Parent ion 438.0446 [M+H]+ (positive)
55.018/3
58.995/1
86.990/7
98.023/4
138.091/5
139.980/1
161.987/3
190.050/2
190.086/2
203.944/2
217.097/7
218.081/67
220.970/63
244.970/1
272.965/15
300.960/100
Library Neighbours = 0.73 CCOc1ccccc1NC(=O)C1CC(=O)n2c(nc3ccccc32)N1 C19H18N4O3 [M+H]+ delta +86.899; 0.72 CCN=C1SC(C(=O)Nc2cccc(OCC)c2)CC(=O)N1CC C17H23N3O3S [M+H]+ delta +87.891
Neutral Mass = 437.0368
Formula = C19H17Cl2N3O3S
Smiles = CCOc1ccc(NC(=O)C2CC(=O)N=C(Nc3ccc(Cl)c(Cl)c3)S2)cc1
Instrument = Orbitrap ID-X
Collision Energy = NCE 30
